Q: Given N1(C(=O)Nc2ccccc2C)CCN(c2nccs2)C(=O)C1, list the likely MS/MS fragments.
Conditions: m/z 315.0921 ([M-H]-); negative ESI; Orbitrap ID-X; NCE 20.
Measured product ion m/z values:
m/z,INTENSITY
82.0292,9
99.0016,69
159.0919,22
164.0166,10
182.0383,100
189.0659,33
189.1023,15
215.0815,27
281.1035,16
315.0912,80
